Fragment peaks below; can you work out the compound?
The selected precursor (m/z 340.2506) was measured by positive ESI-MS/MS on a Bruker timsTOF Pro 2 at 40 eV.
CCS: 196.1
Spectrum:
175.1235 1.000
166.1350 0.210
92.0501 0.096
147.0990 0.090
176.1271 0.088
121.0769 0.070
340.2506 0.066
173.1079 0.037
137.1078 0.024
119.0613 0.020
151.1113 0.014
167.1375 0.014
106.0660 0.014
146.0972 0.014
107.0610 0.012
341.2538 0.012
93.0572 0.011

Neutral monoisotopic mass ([M+H]+): 340.2506 - 1.0073 = 339.2433 Da
Got 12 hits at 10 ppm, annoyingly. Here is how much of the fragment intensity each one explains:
C17H30FN5O -0.3 ppm, 84%
C19H34ClN3 -2.4 ppm, 25%
C20H29N5 +3.0 ppm, 86%
C15H35FN3O2P -5.2 ppm, 12%
C17H33N5S -6.9 ppm, 83%
Tied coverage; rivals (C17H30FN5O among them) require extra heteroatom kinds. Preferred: C20H29N5, +3.0 ppm, RDBE 9.
Here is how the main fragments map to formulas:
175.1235 C11H15N2+, loss of C9H15N3
173.1079 C11H13N2+, loss of C9H17N3
166.1350 C9H16N3+, loss of C11H14N2
121.0769 C7H9N2+, loss of C13H21N3
92.0501 C6H6N+, loss of C14H24N4
Annotated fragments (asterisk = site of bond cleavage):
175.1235 *C1CCN(Cc2ccncc2)CC1
173.1079 *C1CCN(Cc2ccncc2)CC1
166.1350 *N(C)c1cc(C)nc(C(C)C)n1
92.0501 *Cc1ccncc1
It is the C20H29N5 compound drawn as Cc1cc(N(C)C2CCN(Cc3ccncc3)CC2)nc(C(C)C)n1.
